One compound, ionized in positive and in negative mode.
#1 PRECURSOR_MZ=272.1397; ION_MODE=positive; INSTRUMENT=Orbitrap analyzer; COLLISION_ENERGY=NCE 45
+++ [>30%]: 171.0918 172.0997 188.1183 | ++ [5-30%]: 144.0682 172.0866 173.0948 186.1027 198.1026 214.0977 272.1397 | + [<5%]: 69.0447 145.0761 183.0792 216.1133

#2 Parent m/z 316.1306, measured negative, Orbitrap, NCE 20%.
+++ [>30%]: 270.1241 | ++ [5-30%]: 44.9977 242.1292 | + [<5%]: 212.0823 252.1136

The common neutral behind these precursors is 271.1324 from 272.1397 as [M+H]+; 271.1324 from 316.1306 as [M+HCOO]-.
formula: C15H17N3O2
fragments: from the [M+HCOO]- precursor, 270.1241 C15H16N3O2-; 242.1292 C14H16N3O-; 212.0823 C12H10N3O-
smiles: CC(NC(=O)C1(O)CC1)c1ccc(-n2ccnc2)cc1
